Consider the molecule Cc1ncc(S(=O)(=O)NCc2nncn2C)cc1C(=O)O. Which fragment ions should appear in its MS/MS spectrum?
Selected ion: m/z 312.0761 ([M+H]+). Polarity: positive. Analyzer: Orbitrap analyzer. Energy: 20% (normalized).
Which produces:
<peaks>
84.0557: 0.15 = C3H6N3+;
96.0557: 0.11 = C4H6N3+;
111.0668: 0.02 = C4H7N4+;
113.0823: 0.03 = C4H9N4+;
185.0383: 0.08 = C7H9N2O2S+;
211.0176: 0.05 = C8H7N2O3S+;
229.0283: 0.20 = C8H9N2O4S+;
246.0991: 0.03;
283.0504: 0.02;
294.0661: 1.00 = C11H12N5O3S+;
312.0767: 0.60 = C11H14N5O4S+
</peaks>
